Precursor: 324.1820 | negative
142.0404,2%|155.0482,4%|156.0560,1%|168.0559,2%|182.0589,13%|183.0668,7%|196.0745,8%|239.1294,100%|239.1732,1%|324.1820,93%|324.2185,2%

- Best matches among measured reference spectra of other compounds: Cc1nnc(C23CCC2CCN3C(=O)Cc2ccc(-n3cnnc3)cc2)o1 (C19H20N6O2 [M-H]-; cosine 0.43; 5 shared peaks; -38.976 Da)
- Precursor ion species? [M-H]-
- Candidate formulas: C13H23F4N5 (+1.0 ppm), C15H29F2NO2S (+1.8 ppm), C18H23N5O (-3.0 ppm), C12H28ClN5O3 (+3.7 ppm); 10 CHNOPSFCl formulas within 5 ppm
- Suggest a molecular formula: C18H23N5O
- Report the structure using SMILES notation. CCCNC(=O)c1c(N)n(CC(C)C)c2nc3ccccc3nc12
- Instrument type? Orbitrap ID-X
- Which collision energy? stepped or merged NCE 20/45/60
